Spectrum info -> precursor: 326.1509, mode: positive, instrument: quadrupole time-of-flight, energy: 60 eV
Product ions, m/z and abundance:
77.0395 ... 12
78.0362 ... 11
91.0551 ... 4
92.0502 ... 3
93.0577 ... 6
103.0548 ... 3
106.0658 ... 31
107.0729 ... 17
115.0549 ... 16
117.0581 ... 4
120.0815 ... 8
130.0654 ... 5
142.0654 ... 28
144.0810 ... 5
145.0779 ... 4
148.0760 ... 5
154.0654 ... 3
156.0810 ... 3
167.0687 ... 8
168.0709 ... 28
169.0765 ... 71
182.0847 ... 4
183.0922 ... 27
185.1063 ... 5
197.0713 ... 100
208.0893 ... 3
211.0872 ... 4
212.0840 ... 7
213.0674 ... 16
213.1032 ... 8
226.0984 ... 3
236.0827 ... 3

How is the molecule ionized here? [M+H]+
What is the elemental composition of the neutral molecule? C18H19N3O3
Structural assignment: c1ccccc1N(C)c1ccc(C(=O)N2CCCC2C(=O)O)cn1
So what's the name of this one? 1-{6-[methyl(phenyl)amino]pyridine-3-carbonyl}pyrrolidine-2-carboxylic acid
